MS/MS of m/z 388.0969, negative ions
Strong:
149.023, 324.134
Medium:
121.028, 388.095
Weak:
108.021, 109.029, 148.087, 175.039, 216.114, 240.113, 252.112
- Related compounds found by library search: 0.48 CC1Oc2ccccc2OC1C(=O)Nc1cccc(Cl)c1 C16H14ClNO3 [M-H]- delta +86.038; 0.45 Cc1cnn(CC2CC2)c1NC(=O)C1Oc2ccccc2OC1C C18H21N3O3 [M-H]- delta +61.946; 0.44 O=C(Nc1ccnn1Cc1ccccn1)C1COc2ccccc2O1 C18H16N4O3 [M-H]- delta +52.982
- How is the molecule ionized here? [M-H]-
- Which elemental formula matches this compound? C18H19N3O5S
- Propose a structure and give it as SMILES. CC1Oc2ccccc2OC1C(=O)Nc1ccc2c(c1)N(C)S(=O)(=O)N2C
- MS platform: Orbitrap ID-X
- Collision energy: NCE 15
